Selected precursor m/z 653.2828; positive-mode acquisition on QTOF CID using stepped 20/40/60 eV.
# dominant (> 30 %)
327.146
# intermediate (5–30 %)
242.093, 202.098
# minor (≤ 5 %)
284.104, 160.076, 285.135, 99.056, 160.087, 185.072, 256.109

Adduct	[2M+H]+
Neutral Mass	326.1379
Formula	C17H18N4O3
Fragments	327.146 C17H19N4O3+; 242.093 C13H12N3O2+; 202.098 C11H12N3O+
Rdbe	11
Smiles	c1ccccc1N1CC(c2noc(C3CC(=O)N(C)C3)n2)CC1=O
